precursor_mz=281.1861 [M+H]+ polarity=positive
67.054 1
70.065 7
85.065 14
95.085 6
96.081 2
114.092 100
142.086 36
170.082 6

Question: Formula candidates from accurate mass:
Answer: C15H24N2O3 (+0.5 ppm), C10H25ClN6O (+3.5 ppm), C12H25FN2O4 (-3.6 ppm), C15H27ClF2 (+6.7 ppm), C15H24F4 (-9.2 ppm); 13 CHNOPSFCl formulas within 10 ppm
Question: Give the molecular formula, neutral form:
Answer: C15H24N2O3
Question: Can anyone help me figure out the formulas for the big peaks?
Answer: 142.086 C7H12NO2+; 114.092 C6H12NO+; 95.085 C7H11+; 85.065 C5H9O+; 70.065 C4H8N+
Question: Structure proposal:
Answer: O=C(CN1CCCCC(O)C1=O)NCC1=CCCCC1
Question: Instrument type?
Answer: Bruker timsTOF Pro 2
Question: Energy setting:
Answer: 40 eV
Question: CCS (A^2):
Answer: 167.9
